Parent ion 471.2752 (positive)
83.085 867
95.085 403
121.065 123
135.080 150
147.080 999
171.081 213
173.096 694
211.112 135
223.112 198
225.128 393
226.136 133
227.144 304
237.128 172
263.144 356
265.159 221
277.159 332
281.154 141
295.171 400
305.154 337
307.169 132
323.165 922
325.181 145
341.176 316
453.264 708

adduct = [M+H]+
formula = C28H38O6
fragments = 323.165 C21H23O3+, 147.080 C10H11O+, 83.085 C6H11+
class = Hydroxysteroids
smiles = CC12C=CC(=O)C=C1CCC1C2C(O)CC2(C)C1CC1OC(C3CCCCC3)OC12C(=O)CO
name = Desisobutyrylciclesonide
instrument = Orbitrap ID-X
collision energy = NCE 20
